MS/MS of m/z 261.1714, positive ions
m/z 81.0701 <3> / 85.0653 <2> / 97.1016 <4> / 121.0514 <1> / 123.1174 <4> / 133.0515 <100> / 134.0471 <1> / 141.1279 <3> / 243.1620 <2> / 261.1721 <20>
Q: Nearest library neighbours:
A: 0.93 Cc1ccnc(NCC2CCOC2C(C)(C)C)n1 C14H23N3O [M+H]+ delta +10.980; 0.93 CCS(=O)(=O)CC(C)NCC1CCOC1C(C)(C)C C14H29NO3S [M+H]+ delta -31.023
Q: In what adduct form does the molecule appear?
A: [M+H]+
Q: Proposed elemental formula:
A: C14H20N4O
Q: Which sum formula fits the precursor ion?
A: C14H21N4O+
Q: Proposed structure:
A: CC(C)(C)C1OCCC1CNc1cnc(C#N)cn1
Q: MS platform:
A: Bruker timsTOF Pro 2
Q: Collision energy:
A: 20 eV
Q: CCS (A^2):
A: 163.2
